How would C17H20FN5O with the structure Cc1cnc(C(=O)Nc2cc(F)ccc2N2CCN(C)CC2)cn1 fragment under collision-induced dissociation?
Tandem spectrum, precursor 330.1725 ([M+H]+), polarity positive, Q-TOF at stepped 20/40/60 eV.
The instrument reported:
mz_array: [66.034, 93.045, 95.061, 121.040, 137.051, 149.052, 151.067, 163.068, 190.078, 204.094, 207.117, 208.124, 218.109, 229.088, 236.119, 241.089, 255.104, 269.120, 312.162, 330.173]
intensity_array: [3, 25, 2, 3, 8, 2, 4, 3, 3, 5, 4, 3, 4, 5, 3, 4, 18, 2, 3, 100]
CCS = 175.9
